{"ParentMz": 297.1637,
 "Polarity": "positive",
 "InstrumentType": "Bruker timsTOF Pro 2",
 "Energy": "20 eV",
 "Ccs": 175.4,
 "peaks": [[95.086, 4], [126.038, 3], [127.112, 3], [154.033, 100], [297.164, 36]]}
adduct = [M+H]+
neutral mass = 296.1558
precursor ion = C15H25N2O2S+
formula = C15H24N2O2S
rdbe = 5
smiles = COC1(C)CC(NC(=O)CCCc2nccs2)C1(C)C
